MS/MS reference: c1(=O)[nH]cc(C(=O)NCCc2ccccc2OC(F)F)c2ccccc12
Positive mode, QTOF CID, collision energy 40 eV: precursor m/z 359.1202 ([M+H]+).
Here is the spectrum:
peaks <- data.frame(peak_mz = c(89.0391, 120.0815, 144.0452, 148.0758, 172.0401),
  intensity = c(36, 45, 164, 180, 999),
  ann = c("C7H5+", NA, NA, "C9H10NO+", NA))
CCS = 178.9
